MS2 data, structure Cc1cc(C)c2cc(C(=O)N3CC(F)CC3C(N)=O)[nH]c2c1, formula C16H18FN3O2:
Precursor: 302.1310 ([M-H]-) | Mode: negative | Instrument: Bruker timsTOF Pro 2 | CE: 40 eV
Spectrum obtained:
over 30%: 144.0819, 169.0774, 187.0878 | 5 to 30%: 143.0739, 221.1087, 239.1191 | up to 5%: 168.0692, 237.1041, 264.1146
